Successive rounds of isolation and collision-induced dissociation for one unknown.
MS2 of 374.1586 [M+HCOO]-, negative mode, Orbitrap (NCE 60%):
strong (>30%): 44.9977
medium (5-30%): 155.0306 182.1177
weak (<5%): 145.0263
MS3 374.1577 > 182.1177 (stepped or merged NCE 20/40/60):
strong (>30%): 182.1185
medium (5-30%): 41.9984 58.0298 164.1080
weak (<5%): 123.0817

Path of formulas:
C18H23F3NO4- -(C8H7F3O2)-> C10H16NO2-
Elemental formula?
C17H22F3NO2
Propose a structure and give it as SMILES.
O=C(CC1CCCCC1)NCC(O)c1ccc(C(F)(F)F)cc1
